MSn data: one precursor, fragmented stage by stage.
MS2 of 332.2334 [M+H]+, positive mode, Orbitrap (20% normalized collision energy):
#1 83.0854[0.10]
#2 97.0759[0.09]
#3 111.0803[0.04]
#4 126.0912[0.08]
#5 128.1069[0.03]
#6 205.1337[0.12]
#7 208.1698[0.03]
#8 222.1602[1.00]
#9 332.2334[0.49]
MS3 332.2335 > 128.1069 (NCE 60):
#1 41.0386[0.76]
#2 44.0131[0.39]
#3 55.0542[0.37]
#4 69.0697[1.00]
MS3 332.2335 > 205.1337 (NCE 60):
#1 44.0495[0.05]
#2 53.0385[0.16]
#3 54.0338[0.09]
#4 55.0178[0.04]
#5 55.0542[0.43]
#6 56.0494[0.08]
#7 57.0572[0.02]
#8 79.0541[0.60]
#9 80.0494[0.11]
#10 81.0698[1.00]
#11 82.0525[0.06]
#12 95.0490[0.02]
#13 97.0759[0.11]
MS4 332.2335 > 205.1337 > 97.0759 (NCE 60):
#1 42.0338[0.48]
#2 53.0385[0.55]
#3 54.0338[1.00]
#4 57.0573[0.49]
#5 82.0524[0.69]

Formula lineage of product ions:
C19H30N3O2+ -(C12H16N2O)-> C7H14NO+
C19H30N3O2+ -(C7H13NO)-> C12H17N2O+ -(C7H8O)-> C5H9N2+
State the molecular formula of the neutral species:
C19H29N3O2
Canonical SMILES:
O=C(CC1CCCC1)NC1CCC(c2nc(CC3CC3)no2)CC1
